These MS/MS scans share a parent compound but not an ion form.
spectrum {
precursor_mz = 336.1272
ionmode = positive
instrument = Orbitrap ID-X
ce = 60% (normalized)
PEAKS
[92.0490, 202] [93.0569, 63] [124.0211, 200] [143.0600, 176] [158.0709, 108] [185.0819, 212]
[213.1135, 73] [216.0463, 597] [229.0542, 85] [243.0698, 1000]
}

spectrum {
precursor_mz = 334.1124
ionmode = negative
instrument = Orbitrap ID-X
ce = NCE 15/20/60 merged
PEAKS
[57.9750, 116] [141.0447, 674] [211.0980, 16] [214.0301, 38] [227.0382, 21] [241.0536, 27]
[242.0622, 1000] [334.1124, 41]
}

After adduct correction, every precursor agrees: 335.1199 from 336.1272 as [M+H]+, 335.1197 from 334.1124 as [M-H]-.
formula: C18H17N5S
fragments: from the [M-H]- precursor, 242.0622 C12H10N4S-
smiles: CCn1c(SCc2cccnc2)nnc1-c1c[nH]c2ccccc12
